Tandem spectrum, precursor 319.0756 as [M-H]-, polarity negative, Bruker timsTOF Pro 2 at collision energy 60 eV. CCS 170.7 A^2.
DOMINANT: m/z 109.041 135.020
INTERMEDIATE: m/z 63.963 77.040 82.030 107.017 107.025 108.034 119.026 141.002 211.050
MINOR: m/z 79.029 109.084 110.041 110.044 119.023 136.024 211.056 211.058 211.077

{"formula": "C15H16N2O4S", "smiles": "CC(C)S(=O)(=O)c1ccccc1C(=O)Nc1cccnc1O"}
